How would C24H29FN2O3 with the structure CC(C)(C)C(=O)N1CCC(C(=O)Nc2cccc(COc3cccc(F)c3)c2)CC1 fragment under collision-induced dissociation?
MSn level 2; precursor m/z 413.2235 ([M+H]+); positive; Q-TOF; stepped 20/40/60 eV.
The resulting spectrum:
82.065:7[C5H8N+] 84.081:13[C5H10N+] 94.066:5[C6H8N+] 112.076:39[C6H10NO+] 196.134:19 268.114:11[C17H15FNO+] 301.192:8 311.156:17[C19H20FN2O+] 327.152:6[C19H20FN2O2+] 329.167:23[C19H22FN2O2+] 413.225:100[C24H30FN2O3+]
Ion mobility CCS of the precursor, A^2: 197.7
